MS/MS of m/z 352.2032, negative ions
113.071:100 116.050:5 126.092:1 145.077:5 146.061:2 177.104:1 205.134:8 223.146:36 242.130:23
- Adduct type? [M-H]-
- Assigned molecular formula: C21H27N3O2
- Major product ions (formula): 242.130 C14H16N3O-; 223.146 C12H19N2O2-; 205.134 C12H17N2O-; 145.077 C9H9N2-; 116.050 C8H6N-; 113.071 C5H9N2O-
- How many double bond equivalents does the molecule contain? 10
- Molecule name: 1-cyclohexanecarbonyl-N-[(1H-indol-2-yl)methyl]pyrrolidine-2-carboxamide
- Structure, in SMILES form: O=C(NCc1cc2ccccc2[nH]1)C1CCCN1C(=O)C1CCCCC1
- Instrument: Bruker timsTOF Pro 2
- Which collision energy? 40 eV
- Collision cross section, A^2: 187.1
